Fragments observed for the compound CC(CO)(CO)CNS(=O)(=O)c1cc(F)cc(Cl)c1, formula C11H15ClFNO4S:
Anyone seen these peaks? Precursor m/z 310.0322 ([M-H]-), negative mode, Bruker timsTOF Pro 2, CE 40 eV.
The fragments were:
128.991; I=0.08 <C6H3ClF-> | 144.002; I=0.42 | 144.986; I=0.06 | 192.953; I=0.15 <C6H3ClFO2S-> | 198.050; I=0.02 | 207.965; I=1.00 <C6H4ClFNO2S-> | 310.031; I=0.03 <C11H14ClFNO4S->.
CCS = 164.9
